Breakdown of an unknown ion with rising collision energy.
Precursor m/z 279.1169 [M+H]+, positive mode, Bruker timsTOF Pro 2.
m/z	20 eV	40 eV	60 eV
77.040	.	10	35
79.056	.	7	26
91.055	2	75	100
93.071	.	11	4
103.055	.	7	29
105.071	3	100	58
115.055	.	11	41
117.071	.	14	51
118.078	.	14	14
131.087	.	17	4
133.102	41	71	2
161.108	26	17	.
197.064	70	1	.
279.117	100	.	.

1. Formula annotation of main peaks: 197.064 C10H13O2S+; 133.102 C10H13+; 131.087 C10H11+; 118.078 C9H10+; 117.071 C9H9+; 115.055 C9H7+; 79.056 C6H7+; 77.040 C6H5+
2. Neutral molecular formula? C14H18N2O2S
3. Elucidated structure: Cc1nccn1S(=O)(=O)c1ccc(C(C)(C)C)cc1
